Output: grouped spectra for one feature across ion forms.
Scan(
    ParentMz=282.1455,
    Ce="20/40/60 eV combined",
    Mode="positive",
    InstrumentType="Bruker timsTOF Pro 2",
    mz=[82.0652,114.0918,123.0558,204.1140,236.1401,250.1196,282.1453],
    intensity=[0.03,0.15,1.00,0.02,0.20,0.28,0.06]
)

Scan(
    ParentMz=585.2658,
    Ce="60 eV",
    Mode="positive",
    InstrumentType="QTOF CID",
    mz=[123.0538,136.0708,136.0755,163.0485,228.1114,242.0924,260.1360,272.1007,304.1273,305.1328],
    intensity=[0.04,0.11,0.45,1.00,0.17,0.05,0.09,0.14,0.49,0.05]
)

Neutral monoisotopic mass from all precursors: 281.1382 from 282.1455 as [M+H]+, 281.1383 from 585.2658 as [2M+Na]+.
FORMULA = C13H19N3O4
FRAGMENTS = from the [2M+Na]+ precursor, 304.1273 C13H19N3NaO4+; 272.1007 C12H15N3NaO3+; 228.1114 C11H15N3NaO+
SMILES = N1(C(=O)c2cc(C)n(C)n2)CCCC1(COC)C(=O)O
